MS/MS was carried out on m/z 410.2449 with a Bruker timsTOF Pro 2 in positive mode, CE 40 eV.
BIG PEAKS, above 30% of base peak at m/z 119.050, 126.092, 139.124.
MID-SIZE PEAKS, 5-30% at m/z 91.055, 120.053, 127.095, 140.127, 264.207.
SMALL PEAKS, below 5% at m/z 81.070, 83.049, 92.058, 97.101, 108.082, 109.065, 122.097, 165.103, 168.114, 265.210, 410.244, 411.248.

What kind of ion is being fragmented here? [M+H]+. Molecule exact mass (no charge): 409.2365. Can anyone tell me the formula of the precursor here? C24H32N3O3+. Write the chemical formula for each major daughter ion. 264.207 C15H26N3O+, 139.124 C8H15N2+, 126.092 C7H12NO+, 119.050 C8H7O+, 91.055 C7H7+. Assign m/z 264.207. C15H26N3O+. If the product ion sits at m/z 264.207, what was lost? C9H6O2. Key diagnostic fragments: 91.055 = benzyl/tropylium. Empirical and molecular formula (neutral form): C24H31N3O3. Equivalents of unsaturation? 11. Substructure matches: amide, benzene ring, piperidine. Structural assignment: C1(c2noc(CC3CCCN(C(=O)C4COc5ccccc54)C3)n2)CCCCCC1.
